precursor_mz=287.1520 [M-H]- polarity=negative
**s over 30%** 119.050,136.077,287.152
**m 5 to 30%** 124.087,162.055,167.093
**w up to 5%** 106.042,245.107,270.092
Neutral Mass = 288.1586
Candidate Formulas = C8H20N10S (-0.1 ppm), C7H22ClFN8O (+1.3 ppm), C15H20N4O2 (+2.3 ppm); 15 CHNOPSFCl formulas within 10 ppm
Formula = C15H20N4O2
Fragments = 162.055 C9H8NO2-; 136.077 C8H10NO-; 119.050 C8H7O-
Smiles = CC(C)n1cc(NC(=O)NCCc2ccc(O)cc2)cn1
Name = 1-[2-(4-hydroxyphenyl)ethyl]-3-[1-(propan-2-yl)-1H-pyrazol-4-yl]urea
Instrument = Bruker timsTOF Pro 2
Collision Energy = 20 eV
Ccs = 166.4
